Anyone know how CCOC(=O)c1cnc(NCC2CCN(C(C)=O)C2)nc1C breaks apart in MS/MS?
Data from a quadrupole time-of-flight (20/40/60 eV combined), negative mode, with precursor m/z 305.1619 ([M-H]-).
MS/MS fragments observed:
- 107.0497 30 C7H7O-
- 108.0573 50 C5H6N3-
- 120.0572 50 C6H6N3-
- 180.0778 91 C8H10N3O2-
- 191.1308 100 C10H15N4-
- 235.1207 37 C11H15N4O2-
- 263.1515 999 C13H19N4O2-
- 305.1625 969 C15H21N4O3-
CCS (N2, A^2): 183.2
